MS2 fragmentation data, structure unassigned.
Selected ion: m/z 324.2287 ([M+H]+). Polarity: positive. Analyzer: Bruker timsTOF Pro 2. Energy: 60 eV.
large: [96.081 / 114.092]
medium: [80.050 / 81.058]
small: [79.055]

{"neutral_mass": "323.2209", "precursor_ion": "C17H30N3O3+", "fragments": "114.092 C6H12NO+, 96.081 C6H10N+, 81.058 C5H7N+, 80.050 C5H6N+", "formula": "C17H29N3O3", "rdbe": "5", "groups": "amide; alcohol; tertiary amine; piperidine; pyrrolidine", "smiles": "CN1CC(O)CC1(C)C(=O)N1CCCC(C(=O)NCC2CC2)C1", "name": "N-(cyclopropylmethyl)-1-(4-hydroxy-1,2-dimethylpyrrolidine-2-carbonyl)piperidine-3-carboxamide"}
